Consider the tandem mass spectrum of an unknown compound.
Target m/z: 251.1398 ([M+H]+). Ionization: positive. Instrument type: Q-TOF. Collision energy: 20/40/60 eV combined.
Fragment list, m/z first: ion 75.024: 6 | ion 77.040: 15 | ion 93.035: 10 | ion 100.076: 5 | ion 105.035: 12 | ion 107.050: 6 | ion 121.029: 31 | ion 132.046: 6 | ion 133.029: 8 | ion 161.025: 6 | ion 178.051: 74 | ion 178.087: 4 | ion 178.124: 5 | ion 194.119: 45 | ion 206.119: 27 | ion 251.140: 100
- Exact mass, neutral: 250.1317
- Which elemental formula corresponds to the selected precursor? C13H19N2O3+
- Propose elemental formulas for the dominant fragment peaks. 194.119 C11H16NO2+; 178.051 C9H8NO3+; 121.029 C7H5O2+
- The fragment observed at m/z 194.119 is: C11H16NO2+
- Which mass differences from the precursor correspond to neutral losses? C4H11N (diethylamine) to 178.051
- Characteristic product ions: 105.035 = benzoyl, 77.040 = phenyl
- From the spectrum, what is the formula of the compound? C13H18N2O3
- Degree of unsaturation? 6
- Which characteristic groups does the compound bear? amide, benzene ring
- Structure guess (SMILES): c1(C(=O)N(CC)CC)cccc(OCC(N)=O)c1
- What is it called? 3-(carbamoylmethoxy)-N,N-diethylbenzamide
